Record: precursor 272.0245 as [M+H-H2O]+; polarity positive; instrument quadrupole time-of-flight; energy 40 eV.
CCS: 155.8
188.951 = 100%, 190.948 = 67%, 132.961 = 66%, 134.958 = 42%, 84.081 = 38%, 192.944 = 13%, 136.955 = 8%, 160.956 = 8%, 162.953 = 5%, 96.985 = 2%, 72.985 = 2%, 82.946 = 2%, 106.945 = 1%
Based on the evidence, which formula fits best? C12H13Cl2NO3
Propose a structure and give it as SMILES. C1CC1(NC(=O)c1cc(Cl)cc(Cl)c1O)C(C)O
